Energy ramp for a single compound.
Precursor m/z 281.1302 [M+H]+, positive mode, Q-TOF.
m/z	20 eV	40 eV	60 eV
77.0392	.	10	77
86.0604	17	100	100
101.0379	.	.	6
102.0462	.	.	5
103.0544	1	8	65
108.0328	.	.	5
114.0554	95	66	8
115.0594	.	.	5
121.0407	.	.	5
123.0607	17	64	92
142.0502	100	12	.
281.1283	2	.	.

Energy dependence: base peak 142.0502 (C6H8NO3+) at low CE -> 86.0604 (C4H8NO+) at high CE.
Product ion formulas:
142.0502 C6H8NO3+; 123.0607 C8H8F+; 114.0554 C5H8NO2+; 103.0544 C8H7+; 86.0604 C4H8NO+
Write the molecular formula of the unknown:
C14H17FN2O3
Propose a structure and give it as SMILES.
Cc1ccc(CNC(=O)CN2CCOCC2=O)cc1F
